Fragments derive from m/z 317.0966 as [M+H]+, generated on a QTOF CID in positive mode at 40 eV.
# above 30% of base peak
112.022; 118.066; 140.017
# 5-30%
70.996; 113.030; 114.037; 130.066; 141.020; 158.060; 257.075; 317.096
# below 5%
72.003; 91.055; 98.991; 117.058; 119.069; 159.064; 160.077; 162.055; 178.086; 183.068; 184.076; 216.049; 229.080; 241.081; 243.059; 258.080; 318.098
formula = C16H16N2O3S
precursor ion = C16H17N2O3S+
fragments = 158.060 C10H8NO+; 140.017 C6H6NOS+; 118.066 C8H8N+; 113.030 C5H7NS+; 112.022 C5H6NS+
smiles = Cc1nc(C)c(C(=O)N2CC(CC(=O)O)c3ccccc32)s1
